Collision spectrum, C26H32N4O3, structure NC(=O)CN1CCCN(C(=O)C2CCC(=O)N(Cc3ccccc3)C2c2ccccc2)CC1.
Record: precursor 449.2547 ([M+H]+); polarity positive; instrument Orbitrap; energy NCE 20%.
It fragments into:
449.2544 | 27; 342.1807 | 12; 294.1487 | 10; 292.1341 | 7; 254.1500 | 71; 246.1610 | 6; 237.1591 | 4; 196.1121 | 100; 184.1082 | 23; 158.1288 | 30; 156.1131 | 21; 156.0769 | 6; 91.0542 | 25
